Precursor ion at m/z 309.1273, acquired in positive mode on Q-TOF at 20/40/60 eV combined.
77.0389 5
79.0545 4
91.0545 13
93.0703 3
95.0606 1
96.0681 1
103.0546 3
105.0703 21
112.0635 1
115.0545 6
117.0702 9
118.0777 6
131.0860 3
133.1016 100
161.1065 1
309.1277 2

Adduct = [M+H]+
Formula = C15H20N2O3S
Fragments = 133.1016 C10H13+, 131.0860 C10H11+, 118.0777 C9H10+, 117.0702 C9H9+, 115.0545 C9H7+, 77.0389 C6H5+
Groups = sulfonamide; benzene ring
Smiles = Cc1cc(C)c(C)c(S(=O)(=O)Nc2c(C)noc2C)c1C
